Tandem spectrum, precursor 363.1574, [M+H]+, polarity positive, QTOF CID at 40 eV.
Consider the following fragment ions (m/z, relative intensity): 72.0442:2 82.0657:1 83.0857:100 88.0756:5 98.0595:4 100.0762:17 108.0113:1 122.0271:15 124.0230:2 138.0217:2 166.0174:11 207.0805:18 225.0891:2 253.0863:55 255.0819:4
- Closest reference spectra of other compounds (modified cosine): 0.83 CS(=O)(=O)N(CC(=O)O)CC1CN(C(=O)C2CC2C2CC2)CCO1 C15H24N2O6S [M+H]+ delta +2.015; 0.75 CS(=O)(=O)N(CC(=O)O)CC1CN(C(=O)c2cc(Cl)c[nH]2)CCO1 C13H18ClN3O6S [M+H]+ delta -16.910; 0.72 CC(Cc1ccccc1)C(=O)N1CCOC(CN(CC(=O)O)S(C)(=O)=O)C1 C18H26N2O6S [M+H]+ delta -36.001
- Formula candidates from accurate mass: C17H31O2PS2 (-0.5 ppm), C15H26N2O6S (-2.9 ppm), C18H28ClFO2S (+5.2 ppm); 88 CHNOPSFCl formulas within 10 ppm
- Which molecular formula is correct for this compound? C15H26N2O6S
- Give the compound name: 2-{N-[(4-cyclohexanecarbonylmorpholin-2-yl)methyl]methanesulfonamido}acetic acid
- Elucidated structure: CS(=O)(=O)N(CC(=O)O)CC1CN(C(=O)C2CCCCC2)CCO1
